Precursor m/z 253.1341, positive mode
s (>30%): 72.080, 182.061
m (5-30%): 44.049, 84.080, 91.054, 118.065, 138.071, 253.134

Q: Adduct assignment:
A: [M+H]+
Q: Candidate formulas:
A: C16H16N2O (+2.2 ppm), C13H17FN2O2 (-2.3 ppm), C14H21O2P (-4.3 ppm), C8H20N4O3S (+4.8 ppm); 6 CHNOPSFCl formulas within 5 ppm
Q: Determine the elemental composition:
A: C13H17FN2O2
Q: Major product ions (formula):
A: 182.061 C9H9FNO2+, 138.071 C8H9FN+, 72.080 C4H10N+
Q: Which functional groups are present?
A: carboxylic acid, tertiary amine, aniline nitrogen, benzene ring, piperazine, aryl fluoride
Q: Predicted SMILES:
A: CCN1CCN(c2ccc(C(=O)O)cc2F)CC1
Q: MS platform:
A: Orbitrap ID-X
Q: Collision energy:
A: 45% (normalized)
